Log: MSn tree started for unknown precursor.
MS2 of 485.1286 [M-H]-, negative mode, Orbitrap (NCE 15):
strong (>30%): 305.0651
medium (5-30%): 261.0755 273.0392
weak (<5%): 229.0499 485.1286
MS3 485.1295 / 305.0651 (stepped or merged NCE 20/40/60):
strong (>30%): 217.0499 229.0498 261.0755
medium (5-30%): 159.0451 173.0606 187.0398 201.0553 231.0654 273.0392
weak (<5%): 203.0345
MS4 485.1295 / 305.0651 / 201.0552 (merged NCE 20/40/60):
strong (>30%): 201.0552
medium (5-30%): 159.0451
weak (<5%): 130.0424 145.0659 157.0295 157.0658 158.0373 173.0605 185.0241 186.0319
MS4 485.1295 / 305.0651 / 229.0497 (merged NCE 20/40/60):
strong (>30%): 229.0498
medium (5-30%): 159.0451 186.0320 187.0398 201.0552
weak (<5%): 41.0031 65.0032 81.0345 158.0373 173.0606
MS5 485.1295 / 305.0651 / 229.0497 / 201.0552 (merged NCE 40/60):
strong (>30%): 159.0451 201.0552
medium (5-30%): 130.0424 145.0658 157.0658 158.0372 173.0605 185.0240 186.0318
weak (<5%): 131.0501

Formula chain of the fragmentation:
C21H25O13-, minus C6H12O6 gives C15H13O7-, minus C3H4O4 gives C12H9O3-
C21H25O13-, minus C6H12O6 gives C15H13O7-, minus C2H4O3 gives C13H9O4-, minus CO gives C12H9O3-
Give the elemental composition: C21H26O13. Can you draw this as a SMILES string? COC1CC(OC(O)C(O)C(O)C(O)C(O)CO)c2c(cc3cc(C)oc(=O)c3c2O)OC1=O.
